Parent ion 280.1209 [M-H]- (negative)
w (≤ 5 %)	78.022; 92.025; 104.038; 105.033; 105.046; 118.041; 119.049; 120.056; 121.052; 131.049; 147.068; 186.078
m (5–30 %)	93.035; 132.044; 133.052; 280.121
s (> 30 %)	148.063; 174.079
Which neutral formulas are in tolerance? C7H17ClFN9 (+0.8 ppm), C15H15N5O (+1.8 ppm), C14H20ClN3O (-4.7 ppm), C12H21F2NO2S (+7.4 ppm); 17 CHNOPSFCl formulas within 10 ppm
Neutral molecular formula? C15H15N5O
Fragmentation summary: 174.079 C8H8N5-; 148.063 C6H6N5-; 133.052 C6H5N4-; 132.044 C8H6NO-; 93.035 C6H5O-
For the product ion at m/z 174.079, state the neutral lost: C7H6O
Structure, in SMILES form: Cc1nnc2ccc(NCC3Cc4ccccc4O3)nn12
Record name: N-[(2,3-dihydro-1-benzofuran-2-yl)methyl]-3-methyl-[1,2,4]triazolo[4,3-b]pyridazin-6-amine
Instrument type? Bruker timsTOF Pro 2
CE: 20/40/60 eV combined
CCS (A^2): 171.1
